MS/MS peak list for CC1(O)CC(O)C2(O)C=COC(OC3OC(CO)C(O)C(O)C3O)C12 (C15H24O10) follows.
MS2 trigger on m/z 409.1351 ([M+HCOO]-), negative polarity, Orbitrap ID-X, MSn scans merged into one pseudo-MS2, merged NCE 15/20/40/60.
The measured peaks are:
m/z: 44.998; 59.014; 71.014; 89.024; 97.029; 99.009; 101.024; 113.024; 119.035; 125.024; 139.040; 165.056; 179.056; 183.066; 201.076; 363.127
abundance: 18; 52; 22; 24; 18; 14; 9; 12; 14; 17; 19; 16; 14; 54; 41; 100
annotation: CHO2-; C2H3O2-; C3H3O2-; C3H5O3-; C5H5O2-; C4H3O3-; C4H5O3-; C5H5O3-; C4H7O4-; C6H5O3-; C7H7O3-; C9H9O3-; C6H11O6-; C9H11O4-; C9H13O5-; -
